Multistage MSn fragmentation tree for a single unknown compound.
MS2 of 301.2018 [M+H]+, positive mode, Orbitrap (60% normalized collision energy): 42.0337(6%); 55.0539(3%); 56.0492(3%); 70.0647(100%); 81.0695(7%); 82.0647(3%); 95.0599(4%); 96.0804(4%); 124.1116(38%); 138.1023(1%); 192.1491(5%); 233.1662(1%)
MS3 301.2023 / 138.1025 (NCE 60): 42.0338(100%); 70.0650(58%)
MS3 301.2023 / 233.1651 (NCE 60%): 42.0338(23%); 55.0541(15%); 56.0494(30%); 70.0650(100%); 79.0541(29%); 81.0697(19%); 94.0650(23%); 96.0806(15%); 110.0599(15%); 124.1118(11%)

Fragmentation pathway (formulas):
C17H25N4O+, minus C10H13NO gives C7H12N3+
C17H25N4O+, minus C3H4N2 gives C14H21N2O+
1. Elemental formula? C17H24N4O
2. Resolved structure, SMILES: c1ccc(C)nc1OCC1CCCN(CCn2cccn2)C1
